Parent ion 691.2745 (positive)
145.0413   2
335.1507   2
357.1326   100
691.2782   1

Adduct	[2M+Na]+
Formula	C19H18N4O2
Fragments	357.1326 C19H18N4NaO2+
Smiles	c1(C(=O)N(C)C2CCN(c3ccccc3)C2=O)cnn2ccccc12
Instrument	Bruker timsTOF Pro 2
Collision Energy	20/40/60 eV combined
Ccs	290.7
